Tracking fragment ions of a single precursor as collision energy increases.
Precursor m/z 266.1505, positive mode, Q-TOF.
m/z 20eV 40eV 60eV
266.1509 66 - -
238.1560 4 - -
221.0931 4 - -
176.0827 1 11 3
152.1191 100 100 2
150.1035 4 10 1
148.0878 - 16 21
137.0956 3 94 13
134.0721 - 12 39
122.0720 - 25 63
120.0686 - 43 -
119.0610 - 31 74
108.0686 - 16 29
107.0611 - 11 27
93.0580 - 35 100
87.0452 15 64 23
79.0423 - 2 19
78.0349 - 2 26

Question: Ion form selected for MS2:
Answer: [M+H]+
Question: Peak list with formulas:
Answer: 176.0827 C9H10N3O+; 152.1191 C8H14N3+; 150.1035 C8H12N3+; 148.0878 C8H10N3+; 134.0721 C7H8N3+; 120.0686 C7H8N2+; 119.0610 C7H7N2+; 108.0686 C6H8N2+
Question: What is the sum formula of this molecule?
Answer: C13H19N3O3
Question: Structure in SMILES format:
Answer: CN(C)c1ncccc1N(C)C(=O)C1COCCO1
